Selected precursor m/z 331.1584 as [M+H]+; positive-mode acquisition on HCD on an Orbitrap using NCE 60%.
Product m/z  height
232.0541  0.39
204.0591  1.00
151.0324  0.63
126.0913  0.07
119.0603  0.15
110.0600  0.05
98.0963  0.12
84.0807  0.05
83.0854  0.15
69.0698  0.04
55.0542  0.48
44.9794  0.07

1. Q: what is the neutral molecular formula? C17H22N4OS
2. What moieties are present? amide; aniline nitrogen; pyridine; piperidine; thiazole
3. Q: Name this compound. 4-METHYL-N-[4-METHYL-5-(4-METHYLPIPERIDINE-1-CARBONYL)-1,3-THIAZOL-2-YL]PYRIDIN-2-AMINE
4. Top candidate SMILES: Cc1ccnc(Nc2nc(C)c(C(=O)N3CCC(C)CC3)s2)c1
